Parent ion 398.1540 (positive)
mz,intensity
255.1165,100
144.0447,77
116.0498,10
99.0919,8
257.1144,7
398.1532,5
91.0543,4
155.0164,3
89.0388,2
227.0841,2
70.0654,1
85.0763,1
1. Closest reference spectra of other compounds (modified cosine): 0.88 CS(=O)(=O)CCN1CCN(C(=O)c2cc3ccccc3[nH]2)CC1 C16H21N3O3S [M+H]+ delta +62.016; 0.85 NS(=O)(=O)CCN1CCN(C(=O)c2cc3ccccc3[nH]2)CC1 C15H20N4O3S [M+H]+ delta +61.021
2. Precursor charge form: [M+H]+
3. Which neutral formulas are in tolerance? C16H26F2NO6P (+0.4 ppm), C16H18F3N7O2 (-1.7 ppm), C21H23N3O3S (+1.8 ppm), C13H24F5N3O3S (+2.2 ppm), C14H17F6N7 (+4.4 ppm); 118 CHNOPSFCl formulas within 10 ppm
4. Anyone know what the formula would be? C21H23N3O3S
5. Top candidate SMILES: Cc1ccc(S(=O)(=O)N2CCCN(C(=O)c3c[nH]c4ccccc34)CC2)cc1
6. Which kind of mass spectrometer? Bruker timsTOF Pro 2
7. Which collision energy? stepped 20/40/60 eV
8. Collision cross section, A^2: 193.0
